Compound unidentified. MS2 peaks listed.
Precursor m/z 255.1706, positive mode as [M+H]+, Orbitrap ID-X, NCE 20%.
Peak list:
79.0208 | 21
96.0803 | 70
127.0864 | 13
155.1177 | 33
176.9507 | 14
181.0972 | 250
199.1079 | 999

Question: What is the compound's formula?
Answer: C13H22N2O3
Question: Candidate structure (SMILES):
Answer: CC(C)(C)OC(=O)N1CCCC2(CCC(=O)N2)C1
